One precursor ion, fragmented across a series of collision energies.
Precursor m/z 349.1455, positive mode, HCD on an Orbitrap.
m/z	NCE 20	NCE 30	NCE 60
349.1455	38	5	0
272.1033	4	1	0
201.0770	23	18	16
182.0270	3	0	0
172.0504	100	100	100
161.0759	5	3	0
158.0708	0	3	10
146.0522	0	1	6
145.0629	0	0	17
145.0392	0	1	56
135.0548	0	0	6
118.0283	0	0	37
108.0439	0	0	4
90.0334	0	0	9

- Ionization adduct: [M+H]+
- Exercise: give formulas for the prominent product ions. 201.0770 C10H9N4O+, 172.0504 C9H6N3O+, 145.0629 C8H7N3+, 118.0283 C7H4NO+
- Best-fit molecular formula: C20H17FN4O
- Annotation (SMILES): O=C(c1ccc(-n2cncn2)cc1)N1CC=C(c2ccc(F)cc2)CC1
